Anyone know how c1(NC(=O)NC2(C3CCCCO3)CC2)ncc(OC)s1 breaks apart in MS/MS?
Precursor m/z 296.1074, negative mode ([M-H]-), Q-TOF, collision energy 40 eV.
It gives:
80.002 (101), 84.988 (20, C2HN2S-), 113.990 (999, C3H2N2OS-), 129.013 (71, C4H5N2OS-)
